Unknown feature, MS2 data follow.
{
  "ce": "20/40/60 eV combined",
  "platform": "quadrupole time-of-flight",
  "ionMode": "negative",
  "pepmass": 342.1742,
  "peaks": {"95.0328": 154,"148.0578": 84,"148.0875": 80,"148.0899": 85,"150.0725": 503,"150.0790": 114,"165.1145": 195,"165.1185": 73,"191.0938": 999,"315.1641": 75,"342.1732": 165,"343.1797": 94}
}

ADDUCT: [M-H]-
FORMULA: C18H22FN5O
SMILES: CCc1nc2n(n1)CC(NC(=O)NC1CC1c1cccc(F)c1)CC2
